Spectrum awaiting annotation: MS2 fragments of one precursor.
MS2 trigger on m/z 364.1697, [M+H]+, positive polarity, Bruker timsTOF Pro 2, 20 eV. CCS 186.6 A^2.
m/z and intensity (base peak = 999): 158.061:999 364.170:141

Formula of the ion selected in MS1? C18H26N3O3S+. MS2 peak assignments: 158.061 C10H8NO+. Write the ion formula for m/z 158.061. C10H8NO+. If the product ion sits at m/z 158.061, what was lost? C8H18N2O2S. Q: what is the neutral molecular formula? C18H25N3O3S. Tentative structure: S(C)(=O)(=O)N(CC)C1CCN(C(=O)c2cccc3c2ccn3C)CC1.
